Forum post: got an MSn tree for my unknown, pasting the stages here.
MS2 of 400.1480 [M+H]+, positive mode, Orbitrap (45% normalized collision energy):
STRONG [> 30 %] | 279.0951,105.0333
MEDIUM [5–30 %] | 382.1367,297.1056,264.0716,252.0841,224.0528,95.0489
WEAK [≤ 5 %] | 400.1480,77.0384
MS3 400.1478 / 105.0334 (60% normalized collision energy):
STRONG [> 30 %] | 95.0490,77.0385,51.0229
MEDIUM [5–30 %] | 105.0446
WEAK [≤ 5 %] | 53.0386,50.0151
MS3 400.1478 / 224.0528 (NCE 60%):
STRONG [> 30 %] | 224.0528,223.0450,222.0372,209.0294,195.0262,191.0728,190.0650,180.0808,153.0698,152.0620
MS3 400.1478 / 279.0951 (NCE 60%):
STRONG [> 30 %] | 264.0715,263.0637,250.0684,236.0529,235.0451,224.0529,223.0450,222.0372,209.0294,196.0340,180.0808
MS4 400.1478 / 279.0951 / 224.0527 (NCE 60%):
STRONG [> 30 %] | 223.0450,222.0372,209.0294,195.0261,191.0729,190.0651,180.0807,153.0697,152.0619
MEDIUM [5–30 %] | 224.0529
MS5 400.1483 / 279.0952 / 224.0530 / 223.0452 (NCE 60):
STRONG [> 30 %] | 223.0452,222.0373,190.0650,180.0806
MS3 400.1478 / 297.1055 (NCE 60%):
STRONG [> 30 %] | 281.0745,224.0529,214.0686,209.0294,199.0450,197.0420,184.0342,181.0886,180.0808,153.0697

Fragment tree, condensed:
C24H22N3OS+, minus C17H17N3S gives C7H5O+
C24H22N3OS+, minus C7H7NO gives C17H15N2S+, minus C3H5N gives C14H10NS+, minus H gives C14H9NS+
1. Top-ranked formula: C24H21N3OS
2. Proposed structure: CCc1nc(-c2cccc(C)c2)c(-c2ccnc(NC(=O)c3ccccc3)c2)s1
